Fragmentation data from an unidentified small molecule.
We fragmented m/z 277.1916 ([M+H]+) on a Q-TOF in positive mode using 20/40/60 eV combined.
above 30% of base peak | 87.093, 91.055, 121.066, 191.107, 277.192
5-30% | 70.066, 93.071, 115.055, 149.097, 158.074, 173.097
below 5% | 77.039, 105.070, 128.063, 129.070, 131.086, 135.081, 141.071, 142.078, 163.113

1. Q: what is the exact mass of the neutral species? 276.1838
2. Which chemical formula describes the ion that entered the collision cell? C16H25N2O2+
3. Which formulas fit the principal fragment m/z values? 191.107 C12H15O2+; 158.074 C11H10O+; 121.066 C8H9O+; 91.055 C7H7+; 87.093 C4H11N2+
4. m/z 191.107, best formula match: C12H15O2+
5. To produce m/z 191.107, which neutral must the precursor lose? C4H10N2
6. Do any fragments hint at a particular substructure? 91.055 = benzyl/tropylium, 70.066 = pyrrolinium (proline/pyrrolidine immonium)
7. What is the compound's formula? C16H24N2O2
8. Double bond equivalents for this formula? 6
9. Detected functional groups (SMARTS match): amide; methoxy; primary amine; benzene ring; pyrrolidine
10. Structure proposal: COc1ccccc1CC(C)CC(=O)N1CCC(N)C1
11. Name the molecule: 1-[(3R)-3-aminopyrrolidin-1-yl]-4-(2-methoxyphenyl)-3-methylbutan-1-one
